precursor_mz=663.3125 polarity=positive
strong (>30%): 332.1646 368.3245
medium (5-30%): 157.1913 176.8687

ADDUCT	[2M+H]+
NEUTRAL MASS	331.1532
FORMULA	C17H21N3O4
INSTRUMENT	Bruker timsTOF Pro 2
COLLISION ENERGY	20 eV
CCS	241.0
